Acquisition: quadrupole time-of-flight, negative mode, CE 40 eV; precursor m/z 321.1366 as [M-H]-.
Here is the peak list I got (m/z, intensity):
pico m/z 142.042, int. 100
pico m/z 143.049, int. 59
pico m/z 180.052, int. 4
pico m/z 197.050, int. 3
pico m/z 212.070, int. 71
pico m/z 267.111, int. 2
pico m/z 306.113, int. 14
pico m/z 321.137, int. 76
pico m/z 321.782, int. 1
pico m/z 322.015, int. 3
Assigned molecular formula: C18H18N4O2. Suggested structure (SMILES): CCc1nnc2n1CCN(C(=O)c1cccc3cc(O)ccc13)C2. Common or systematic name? 5-{3-ethyl-5H,6H,7H,8H-[1,2,4]triazolo[4,3-a]pyrazine-7-carbonyl}naphthalen-2-ol.
